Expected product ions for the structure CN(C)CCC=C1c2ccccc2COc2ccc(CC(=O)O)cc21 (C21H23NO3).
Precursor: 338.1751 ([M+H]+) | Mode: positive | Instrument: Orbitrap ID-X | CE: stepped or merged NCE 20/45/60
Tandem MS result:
58.0649 (137) | 84.0805 (161) | 91.0540 (105) | 115.0540 (76)
117.0697 (89) | 123.0438 (88) | 141.0696 (83) | 165.0545 (245)
232.0882 (85) | 247.1116 (177) | 338.1746 (999)
